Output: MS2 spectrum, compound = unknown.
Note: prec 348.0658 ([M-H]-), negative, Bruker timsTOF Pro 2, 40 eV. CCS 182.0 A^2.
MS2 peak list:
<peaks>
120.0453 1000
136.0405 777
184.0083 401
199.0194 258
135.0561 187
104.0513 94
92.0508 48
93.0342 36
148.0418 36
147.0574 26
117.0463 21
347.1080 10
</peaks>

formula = C15H15N3O5S
smiles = NC(=O)c1ccc(S(=O)(=O)NC(Cc2ccncc2)C(=O)O)cc1
